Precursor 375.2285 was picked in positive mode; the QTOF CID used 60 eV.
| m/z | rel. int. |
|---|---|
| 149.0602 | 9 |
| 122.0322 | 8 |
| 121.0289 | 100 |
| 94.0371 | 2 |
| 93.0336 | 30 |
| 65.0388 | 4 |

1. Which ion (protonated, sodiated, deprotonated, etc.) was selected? [M+H]+
2. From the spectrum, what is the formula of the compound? C21H30N2O4
3. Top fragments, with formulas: 149.0602 C9H9O2+, 121.0289 C7H5O2+, 93.0336 C6H5O+
4. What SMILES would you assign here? CCOc1ccc(C(=O)N2CCC(NC(=O)C(C)OCC3CC3)CC2)cc1
